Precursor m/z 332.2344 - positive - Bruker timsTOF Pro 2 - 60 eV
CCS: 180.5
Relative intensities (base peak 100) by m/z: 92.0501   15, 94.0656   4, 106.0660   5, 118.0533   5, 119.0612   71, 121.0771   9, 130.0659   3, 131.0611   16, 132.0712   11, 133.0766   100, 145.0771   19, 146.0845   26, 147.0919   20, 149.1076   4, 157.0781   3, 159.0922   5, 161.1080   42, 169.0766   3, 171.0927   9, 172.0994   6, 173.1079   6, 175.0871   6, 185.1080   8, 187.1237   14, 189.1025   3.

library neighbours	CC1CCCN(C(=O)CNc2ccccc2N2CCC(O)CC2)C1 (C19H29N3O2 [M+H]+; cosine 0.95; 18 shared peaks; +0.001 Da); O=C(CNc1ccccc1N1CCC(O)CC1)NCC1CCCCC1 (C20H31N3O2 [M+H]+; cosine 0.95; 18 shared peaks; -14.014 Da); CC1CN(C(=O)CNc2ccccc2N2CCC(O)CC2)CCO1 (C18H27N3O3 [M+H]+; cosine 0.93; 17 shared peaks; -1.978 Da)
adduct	[M+H]+
candidate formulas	C12H29N9S (+1.4 ppm), C19H29N3O2 (+3.5 ppm), C14H27F2N7 (-7.5 ppm); 13 CHNOPSFCl formulas within 10 ppm
formula	C19H29N3O2
rdbe	7
smiles	CC1CCCCN1C(=O)CNc1ccccc1N1CCC(O)CC1
name	2-{[2-(4-hydroxypiperidin-1-yl)phenyl]amino}-1-(2-methylpiperidin-1-yl)ethan-1-one
